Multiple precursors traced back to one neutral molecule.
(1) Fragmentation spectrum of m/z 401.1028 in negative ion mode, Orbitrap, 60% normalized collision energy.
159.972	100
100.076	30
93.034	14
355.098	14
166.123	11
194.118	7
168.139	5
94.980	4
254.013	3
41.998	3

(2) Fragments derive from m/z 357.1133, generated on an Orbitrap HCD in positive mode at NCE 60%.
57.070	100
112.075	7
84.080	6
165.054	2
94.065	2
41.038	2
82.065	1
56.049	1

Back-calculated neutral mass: 356.1046 from 401.1028 as [M+HCOO]-, 356.1060 from 357.1133 as [M+H]+.
formula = C17H22Cl2N2O2
fragments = from the [M+H]+ precursor, 112.075 C6H10NO+; 84.080 C5H10N+; 57.070 C4H9+
smiles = CC(C)(C)C(=O)N1CCC(C(=O)Nc2ccc(Cl)c(Cl)c2)CC1
